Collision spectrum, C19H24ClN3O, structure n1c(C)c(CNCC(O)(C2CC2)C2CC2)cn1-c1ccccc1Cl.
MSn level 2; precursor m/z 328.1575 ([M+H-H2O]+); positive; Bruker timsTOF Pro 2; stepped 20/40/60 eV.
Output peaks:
205.054;100
105.071;12
164.027;11
135.082;10
128.050;9
169.077;9
101.040;6
111.001;6
129.058;5
Ion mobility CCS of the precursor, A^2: 181.8
